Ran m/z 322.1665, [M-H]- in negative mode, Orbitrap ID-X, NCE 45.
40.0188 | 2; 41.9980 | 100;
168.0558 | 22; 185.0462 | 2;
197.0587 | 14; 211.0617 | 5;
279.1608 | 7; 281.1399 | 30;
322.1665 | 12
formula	C18H21N5O
rdbe	11
name	N-(CYCLOHEXYLMETHYL)-4-(5-METHYL-1,3,4-OXADIAZOL-2-YL)PHTHALAZIN-1-AMINE
smiles	Cc1nnc(-c2nnc(NCC3CCCCC3)c3ccccc23)o1
